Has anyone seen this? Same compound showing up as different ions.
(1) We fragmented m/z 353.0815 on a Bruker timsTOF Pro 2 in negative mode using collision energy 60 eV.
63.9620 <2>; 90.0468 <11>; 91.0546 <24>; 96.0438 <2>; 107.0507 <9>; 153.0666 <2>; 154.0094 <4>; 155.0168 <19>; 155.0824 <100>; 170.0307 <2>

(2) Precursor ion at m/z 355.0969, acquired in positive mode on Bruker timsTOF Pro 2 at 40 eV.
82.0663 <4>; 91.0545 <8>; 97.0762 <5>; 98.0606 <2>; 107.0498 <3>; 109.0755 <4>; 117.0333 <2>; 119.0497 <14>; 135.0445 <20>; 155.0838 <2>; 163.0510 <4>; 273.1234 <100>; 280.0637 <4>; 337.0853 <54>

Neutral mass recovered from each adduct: 354.0888 from 353.0815 as [M-H]-, 354.0896 from 355.0969 as [M+H]+.
Formula	C15H18N2O6S
Fragments	from the [M+H]+ precursor, 337.0853 C15H17N2O5S+, 135.0445 C8H7O2+, 119.0497 C8H7O+, 97.0762 C5H9N2+, 91.0545 C7H7+
Smiles	Cc1cc(S(=O)(=O)N2CCC3OCC(=O)NC3C2)ccc1C(=O)O
